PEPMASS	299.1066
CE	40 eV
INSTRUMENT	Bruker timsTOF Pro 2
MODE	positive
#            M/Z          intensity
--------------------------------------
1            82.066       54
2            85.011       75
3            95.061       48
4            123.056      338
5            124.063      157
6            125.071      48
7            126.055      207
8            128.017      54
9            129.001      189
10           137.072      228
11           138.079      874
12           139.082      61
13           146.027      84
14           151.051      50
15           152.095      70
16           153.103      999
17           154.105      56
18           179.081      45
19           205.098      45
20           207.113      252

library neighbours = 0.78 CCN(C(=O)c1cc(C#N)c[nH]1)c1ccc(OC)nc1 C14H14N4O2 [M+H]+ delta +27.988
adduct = [M+H]+
formula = C13H18N2O4S
name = N-ethyl-N-(6-methoxypyridin-3-yl)-1,1-dioxo-1lambda6-thiolane-3-carboxamide
smiles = CCN(C(=O)C1CCS(=O)(=O)C1)c1ccc(OC)nc1
